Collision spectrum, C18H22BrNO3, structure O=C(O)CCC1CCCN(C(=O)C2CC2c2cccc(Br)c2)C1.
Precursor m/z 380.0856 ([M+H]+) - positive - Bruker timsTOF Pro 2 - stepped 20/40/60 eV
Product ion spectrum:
96.082,12 = C6H10N+; 115.055,13 = C9H7+; 116.063,23 = C9H8+; 140.108,34 = C8H14NO+; 144.058,100 = C10H8O+; 158.118,12 = C8H16NO2+; 222.976,21 = C10H8BrO+; 362.075,4 = C18H21BrNO2+; 380.086,42 = C18H23BrNO3+
